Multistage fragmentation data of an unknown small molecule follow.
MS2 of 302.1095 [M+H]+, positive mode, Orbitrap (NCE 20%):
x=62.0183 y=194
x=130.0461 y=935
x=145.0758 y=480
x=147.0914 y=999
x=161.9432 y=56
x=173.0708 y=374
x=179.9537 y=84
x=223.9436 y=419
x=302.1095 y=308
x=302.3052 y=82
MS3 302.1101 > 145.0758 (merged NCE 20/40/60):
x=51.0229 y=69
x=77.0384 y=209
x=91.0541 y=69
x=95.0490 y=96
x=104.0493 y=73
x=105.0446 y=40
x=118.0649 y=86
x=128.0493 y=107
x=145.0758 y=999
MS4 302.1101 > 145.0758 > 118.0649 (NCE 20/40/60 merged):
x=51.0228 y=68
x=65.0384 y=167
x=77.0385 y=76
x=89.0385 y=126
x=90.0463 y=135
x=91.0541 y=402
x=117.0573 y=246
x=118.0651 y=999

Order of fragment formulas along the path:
C16H14F2N3O+ -(C7H5F2NO)-> C9H9N2+ -(CHN)-> C8H8N+
1. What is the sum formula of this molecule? C16H13F2N3O
2. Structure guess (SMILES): Cn1cc(NC(=O)Nc2ccc(F)c(F)c2)c2ccccc21
